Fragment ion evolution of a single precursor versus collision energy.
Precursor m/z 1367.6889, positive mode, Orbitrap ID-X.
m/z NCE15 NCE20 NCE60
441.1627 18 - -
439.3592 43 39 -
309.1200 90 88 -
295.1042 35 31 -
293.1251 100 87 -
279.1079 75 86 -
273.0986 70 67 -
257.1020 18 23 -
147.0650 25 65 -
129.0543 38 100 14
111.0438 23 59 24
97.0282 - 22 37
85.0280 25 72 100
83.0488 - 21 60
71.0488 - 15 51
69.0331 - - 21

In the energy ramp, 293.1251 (C12H21O8+) starts as the base peak and 85.0280 (C4H5O2+) ends as it.
Adduct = [M+H]+
Formula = C65H106O30
Class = Lipids and lipid-like molecules > Prenol lipids
Smiles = CC1OC(OC2C(CO)OC(OCC3OC(OC(=O)C45CCC(C)(C)CC4C4=CCC6C7(C)CCC(OC8OCC(O)C(O)C8OC8OC(CO)C(O)C(O)C8OC8OC(C)C(O)C(O)C8O)C(C)(C)C7CCC6(C)C4(C)CC5)C(O)C(O)C3O)C(O)C2O)C(O)C(O)C1O
Name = Raddeanoside R8
